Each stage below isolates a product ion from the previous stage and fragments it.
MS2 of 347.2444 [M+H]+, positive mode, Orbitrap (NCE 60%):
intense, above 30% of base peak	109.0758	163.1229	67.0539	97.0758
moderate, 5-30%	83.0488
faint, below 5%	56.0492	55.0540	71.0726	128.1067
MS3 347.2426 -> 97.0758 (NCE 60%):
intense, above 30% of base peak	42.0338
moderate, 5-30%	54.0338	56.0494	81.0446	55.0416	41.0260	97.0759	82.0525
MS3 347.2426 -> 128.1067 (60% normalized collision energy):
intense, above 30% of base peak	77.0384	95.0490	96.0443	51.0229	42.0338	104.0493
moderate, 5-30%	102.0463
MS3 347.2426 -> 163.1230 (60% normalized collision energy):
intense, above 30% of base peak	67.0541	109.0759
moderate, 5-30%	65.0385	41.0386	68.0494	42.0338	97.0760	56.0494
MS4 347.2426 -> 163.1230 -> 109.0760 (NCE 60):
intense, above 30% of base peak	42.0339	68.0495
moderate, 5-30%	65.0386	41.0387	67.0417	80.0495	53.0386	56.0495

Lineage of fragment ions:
C19H31N4O2+ -(C14H22N2O2)-> C5H9N2+
C19H31N4O2+ -(C12H17N3O)-> C7H14NO+
C19H31N4O2+ -(C9H16N2O2)-> C10H15N2+ -(C4H6)-> C6H9N2+
{"formula": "C19H30N4O2", "smiles": "c1c(CN2CCN(C(=O)C3CCCO3)CC2)c(C2CCCC2)nn1C"}
